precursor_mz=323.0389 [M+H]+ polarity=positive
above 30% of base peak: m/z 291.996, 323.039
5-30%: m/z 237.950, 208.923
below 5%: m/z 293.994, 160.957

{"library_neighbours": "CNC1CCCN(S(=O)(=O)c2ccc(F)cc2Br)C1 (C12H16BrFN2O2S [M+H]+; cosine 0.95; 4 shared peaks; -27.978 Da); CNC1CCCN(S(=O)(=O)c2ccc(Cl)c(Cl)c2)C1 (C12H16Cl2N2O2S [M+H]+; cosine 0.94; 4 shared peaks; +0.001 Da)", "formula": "C12H16Cl2N2O2S", "precursor_ion": "C12H17Cl2N2O2S+", "neutral_losses": "CH5N (methylamine) to 291.996", "groups": "secondary amine; sulfonamide; benzene ring; piperidine; aryl chloride", "smiles": "CNC1CCCN(S(=O)(=O)c2c(Cl)cccc2Cl)C1", "instrument": "Bruker timsTOF Pro 2", "collision_energy": "20 eV", "ccs": "164.6"}
